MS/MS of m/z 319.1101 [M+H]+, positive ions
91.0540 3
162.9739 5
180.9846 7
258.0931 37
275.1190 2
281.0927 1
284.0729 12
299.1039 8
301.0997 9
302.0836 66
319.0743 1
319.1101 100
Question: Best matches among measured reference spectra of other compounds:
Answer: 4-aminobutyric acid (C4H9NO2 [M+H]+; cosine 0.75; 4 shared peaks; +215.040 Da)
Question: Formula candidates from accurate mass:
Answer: C19H14F4 (-1.1 ppm), C10H23ClN2O5S (+3.8 ppm), C16H15FN2O4 (+3.9 ppm), C14H12F2N6O (-3.9 ppm); 33 CHNOPSFCl formulas within 5 ppm
Question: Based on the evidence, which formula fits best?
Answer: C16H15FN2O4
Question: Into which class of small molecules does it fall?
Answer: Quinolines and derivatives / Quinoline carboxylic acids
Question: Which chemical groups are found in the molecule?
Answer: carboxylic acid, primary amine, benzene ring, pyridine, aryl fluoride
Question: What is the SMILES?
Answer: CC1COc2c(C3(N)CC3)c(F)cc3c(=O)c(C(=O)O)cn1c23
Question: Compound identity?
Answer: Pazufloxacin
Question: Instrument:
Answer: Orbitrap ID-X
Question: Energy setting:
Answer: 20% (normalized)
